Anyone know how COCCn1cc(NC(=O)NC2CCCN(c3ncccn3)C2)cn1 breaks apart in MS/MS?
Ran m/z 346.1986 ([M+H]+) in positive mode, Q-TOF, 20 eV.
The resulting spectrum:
# Peak m/z	abundance	assignment
142.098	35	C6H12N3O+
162.103	82	C9H12N3+
168.077	55	C7H10N3O2+
179.130	100	C9H15N4+
205.109	87	C10H13N4O+
346.199	53	C16H24N7O2+
CCS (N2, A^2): 181.9
